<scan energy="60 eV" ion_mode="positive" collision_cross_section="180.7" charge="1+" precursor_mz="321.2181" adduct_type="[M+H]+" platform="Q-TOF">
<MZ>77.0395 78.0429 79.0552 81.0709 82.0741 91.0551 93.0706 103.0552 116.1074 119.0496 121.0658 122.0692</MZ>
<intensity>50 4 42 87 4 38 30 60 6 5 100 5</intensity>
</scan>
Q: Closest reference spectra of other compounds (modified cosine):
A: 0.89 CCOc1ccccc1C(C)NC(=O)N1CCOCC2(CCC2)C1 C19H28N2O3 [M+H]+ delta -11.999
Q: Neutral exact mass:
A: 320.2100
Q: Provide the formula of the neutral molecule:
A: C18H28N2O3
Q: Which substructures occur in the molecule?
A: alcohol; urea; benzene ring
Q: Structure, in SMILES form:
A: CC(C)Oc1ccc(CCNC(=O)NC2CCC(CO)C2)cc1
